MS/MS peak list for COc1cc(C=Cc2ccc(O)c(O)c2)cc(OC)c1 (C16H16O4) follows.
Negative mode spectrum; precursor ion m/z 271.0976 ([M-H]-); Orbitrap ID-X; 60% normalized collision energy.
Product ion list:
strong (>30%): 213.0551 [C13H9O3-] 240.0420 [C14H8O4-]
medium (5-30%): 169.0653 171.0446 185.0602 195.0444 [C13H7O2-] 196.0524 [C13H8O2-] 197.0600 [C13H9O2-] 199.0393 211.0396 [C13H7O3-] 212.0472 [C13H8O3-] 255.0656 [C15H11O4-]
